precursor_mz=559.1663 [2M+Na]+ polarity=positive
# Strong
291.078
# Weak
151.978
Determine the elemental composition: C12H16N2O3S. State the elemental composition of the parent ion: C24H32N4NaO6S2+. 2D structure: O=C(NC1CCCCCC1C(=O)O)c1cscn1. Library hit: 2-(1,3-thiazole-4-amido)cycloheptane-1-carboxylic acid. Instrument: Bruker timsTOF Pro 2. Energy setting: stepped 20/40/60 eV. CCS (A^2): 231.8.
